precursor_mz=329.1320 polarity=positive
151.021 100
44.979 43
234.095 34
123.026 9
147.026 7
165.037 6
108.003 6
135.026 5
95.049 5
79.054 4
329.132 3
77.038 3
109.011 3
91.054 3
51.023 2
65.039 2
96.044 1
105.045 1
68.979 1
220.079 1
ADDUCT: [M+H]+
CANDIDATE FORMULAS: C18H20N2O2S (+0.5 ppm), C13H23F2O5P (-1.2 ppm), C13H21ClN6S (+3.1 ppm), C15H18F6O (-4.5 ppm); 29 CHNOPSFCl formulas within 5 ppm
FORMULA: C18H20N2O2S
FRAGMENTS: 234.095 C13H16NOS+; 165.037 C9H9OS+; 151.021 C8H7OS+; 123.026 C7H7S+; 44.979 CHS+
DIAGNOSTIC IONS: 77.038 = phenyl
GROUPS: amide, thioether, benzene ring, pyridine, piperidine
SMILES: C1CCN(C(=O)c2ccccc2SC)CC1Oc1ccncc1
INSTRUMENT: Orbitrap ID-X, MSn scans merged into one pseudo-MS2
COLLISION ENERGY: stepped or merged NCE 15/20/30/40/60
